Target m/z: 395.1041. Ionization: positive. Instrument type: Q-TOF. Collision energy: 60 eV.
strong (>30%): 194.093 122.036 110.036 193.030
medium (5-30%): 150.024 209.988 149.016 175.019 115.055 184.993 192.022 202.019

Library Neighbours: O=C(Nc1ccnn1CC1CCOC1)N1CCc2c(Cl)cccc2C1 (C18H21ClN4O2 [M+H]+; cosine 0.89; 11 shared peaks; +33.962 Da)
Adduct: [M+H]+
Candidate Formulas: C21H21ClF2OS (-0.4 ppm), C18H20Cl2N4O2 (+1.2 ppm), C15H21Cl2FN4O3 (-1.7 ppm), C12H20FN6O4PS (-5.1 ppm), C16H13F3N6O3 (-8.4 ppm); 194 CHNOPSFCl formulas within 10 ppm
Formula: C18H20Cl2N4O2
Fragments: 209.988 C10H6Cl2N+, 150.024 C9H7Cl+, 149.016 C9H6Cl+, 115.055 C9H7+, 110.036 C4H4N3O+
Smiles: O=C(Nc1ccnn1CC1CCOC1)N1CCc2cc(Cl)cc(Cl)c2C1
